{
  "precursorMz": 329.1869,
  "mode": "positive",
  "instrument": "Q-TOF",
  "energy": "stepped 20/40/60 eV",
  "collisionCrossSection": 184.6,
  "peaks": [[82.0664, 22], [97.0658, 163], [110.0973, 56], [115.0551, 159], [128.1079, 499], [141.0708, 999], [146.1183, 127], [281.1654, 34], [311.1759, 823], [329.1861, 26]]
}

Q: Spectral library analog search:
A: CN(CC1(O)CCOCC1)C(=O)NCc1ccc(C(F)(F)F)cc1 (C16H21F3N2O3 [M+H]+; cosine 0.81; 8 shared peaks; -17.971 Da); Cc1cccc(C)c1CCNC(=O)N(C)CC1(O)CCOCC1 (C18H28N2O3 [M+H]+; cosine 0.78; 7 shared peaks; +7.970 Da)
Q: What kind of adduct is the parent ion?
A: [M+H]+
Q: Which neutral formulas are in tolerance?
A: C16H31ClF2S (-2.1 ppm), C19H24N2O3 (+2.8 ppm), C15H28F3O2P (+5.2 ppm), C9H28N8OS2 (-9.5 ppm); 37 CHNOPSFCl formulas within 10 ppm
Q: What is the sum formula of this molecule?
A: C19H24N2O3
Q: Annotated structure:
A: CN(CC1(O)CCOCC1)C(=O)NCc1ccc2ccccc2c1
